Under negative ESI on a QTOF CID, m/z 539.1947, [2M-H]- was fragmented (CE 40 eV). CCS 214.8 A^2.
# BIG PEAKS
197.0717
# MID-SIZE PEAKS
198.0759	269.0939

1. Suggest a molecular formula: C15H14N2O3
2. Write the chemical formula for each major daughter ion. 269.0939 C15H13N2O3-; 197.0717 C12H9N2O-
3. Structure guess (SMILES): CC(Oc1cccc(C=Cc2ccncn2)c1)C(=O)O
